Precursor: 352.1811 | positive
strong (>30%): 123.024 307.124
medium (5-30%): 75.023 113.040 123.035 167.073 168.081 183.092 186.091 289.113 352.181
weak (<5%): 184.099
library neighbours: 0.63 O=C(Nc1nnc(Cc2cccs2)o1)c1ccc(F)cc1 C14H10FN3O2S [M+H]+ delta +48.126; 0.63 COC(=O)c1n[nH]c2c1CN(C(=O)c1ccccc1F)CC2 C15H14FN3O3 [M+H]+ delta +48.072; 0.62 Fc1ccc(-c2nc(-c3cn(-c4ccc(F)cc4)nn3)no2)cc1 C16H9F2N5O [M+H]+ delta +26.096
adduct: [M+H]+
candidate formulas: C14H19F2N9 (+1.9 ppm), C21H22FN3O (-2.5 ppm), C16H25N5O2S (+2.6 ppm), C15H27ClFN3O3 (+3.8 ppm), C8H21F4N9O2 (-4.6 ppm); 20 CHNOPSFCl formulas within 5 ppm
formula: C21H22FN3O
fragments: 307.124 C19H16FN2O+, 289.113 C19H14FN2+, 184.099 C12H12N2+, 183.092 C12H11N2+, 168.081 C12H10N+, 167.073 C12H9N+, 123.024 C7H4FO+, 75.023 C6H3+
neutral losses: C2H7N (dimethylamine or ethylamine) to 307.124
class: Carbazoles
smiles: CN(C)C1CCc2[nH]c3ccc(NC(=O)c4ccc(F)cc4)cc3c2C1
instrument: Orbitrap ID-X, MSn scans merged into one pseudo-MS2
collision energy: merged NCE 20/30/40/60
